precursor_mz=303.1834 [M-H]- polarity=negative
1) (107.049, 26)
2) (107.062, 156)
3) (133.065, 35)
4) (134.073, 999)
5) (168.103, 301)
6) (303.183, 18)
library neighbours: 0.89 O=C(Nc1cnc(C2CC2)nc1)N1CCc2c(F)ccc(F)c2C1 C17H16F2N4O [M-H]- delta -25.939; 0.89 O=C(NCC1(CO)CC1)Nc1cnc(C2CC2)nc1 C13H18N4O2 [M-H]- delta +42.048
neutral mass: 304.1899
formula: C16H24N4O2
fragments: 168.103 C9H14NO2-; 134.073 C7H8N3-; 107.062 C6H7N2-
smiles: O=C(NCC1(O)CCCCCC1)Nc1cnc(C2CC2)nc1
instrument: Bruker timsTOF Pro 2
collision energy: 20/40/60 eV combined
ccs: 182.4
